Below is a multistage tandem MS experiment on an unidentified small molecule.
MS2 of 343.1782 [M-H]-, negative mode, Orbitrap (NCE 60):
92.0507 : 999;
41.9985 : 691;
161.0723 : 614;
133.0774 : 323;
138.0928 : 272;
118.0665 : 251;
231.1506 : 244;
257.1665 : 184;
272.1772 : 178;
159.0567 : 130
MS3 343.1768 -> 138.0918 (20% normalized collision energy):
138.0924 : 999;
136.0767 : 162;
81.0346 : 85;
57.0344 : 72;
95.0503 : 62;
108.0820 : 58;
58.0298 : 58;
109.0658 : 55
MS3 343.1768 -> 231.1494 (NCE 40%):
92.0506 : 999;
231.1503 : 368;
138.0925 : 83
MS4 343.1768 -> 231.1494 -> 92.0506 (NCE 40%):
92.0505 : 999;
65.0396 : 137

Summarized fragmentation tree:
C18H23N4O3- -(C10H11N3O2)-> C8H12NO-
C18H23N4O3- -(C4H4N2O2)-> C14H19N2O- -(C8H13NO)-> C6H6N-
1. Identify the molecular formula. C18H24N4O3
2. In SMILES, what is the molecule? CC1(c2cccc(NC(=O)CCC3CCNCC3)c2)NC(=O)NC1=O
